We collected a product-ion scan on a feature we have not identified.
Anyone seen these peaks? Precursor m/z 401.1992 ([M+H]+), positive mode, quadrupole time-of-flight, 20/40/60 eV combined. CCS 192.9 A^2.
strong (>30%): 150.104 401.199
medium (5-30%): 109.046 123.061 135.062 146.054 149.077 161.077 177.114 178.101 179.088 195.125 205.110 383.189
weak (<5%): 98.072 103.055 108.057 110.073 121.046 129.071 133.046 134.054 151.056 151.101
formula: C21H25FN4O3
groups: amide; lactam; benzene ring; pyrazole; aryl fluoride
smiles: Cn1ccc(N2CCCC(NC(=O)C3(c4cccc(F)c4)CCOCC3)C2=O)n1
